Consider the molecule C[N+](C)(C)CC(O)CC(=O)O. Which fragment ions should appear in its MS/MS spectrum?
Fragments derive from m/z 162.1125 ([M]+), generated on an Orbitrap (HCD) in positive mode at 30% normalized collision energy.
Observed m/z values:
103.0387, 100 "C4H7O3+"
60.0806, 89 "C3H10N+"
162.1126, 80 "C7H16NO3+"
85.0281, 47 "C4H5O2+"
102.0911, 33 "C5H12NO+"
43.0177, 27 "C2H3O+"
57.0333, 7 "C3H5O+"
